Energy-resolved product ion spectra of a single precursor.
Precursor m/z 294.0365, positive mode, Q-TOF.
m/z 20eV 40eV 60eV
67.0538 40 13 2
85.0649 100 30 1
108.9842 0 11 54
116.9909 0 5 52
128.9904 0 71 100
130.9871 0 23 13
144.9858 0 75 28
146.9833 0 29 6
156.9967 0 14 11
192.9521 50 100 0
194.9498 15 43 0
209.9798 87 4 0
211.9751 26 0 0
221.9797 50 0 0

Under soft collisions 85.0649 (C5H9O+) leads; under hard collisions 128.9904 (C6H3ClF+) leads.
adduct	[M+H]+
fragments	221.9797 C7H6ClFNO2S+; 209.9798 C6H6ClFNO2S+; 192.9521 C6H3ClFO2S+; 128.9904 C6H3ClF+; 108.9842 C6H2Cl+; 85.0649 C5H9O+; 67.0538 C5H7+
formula	C11H13ClFNO3S
name	4-chloro-2-fluoro-N-[(oxolan-2-yl)methyl]benzene-1-sulfonamide
smiles	O=S(=O)(NCC1CCCO1)c1ccc(Cl)cc1F
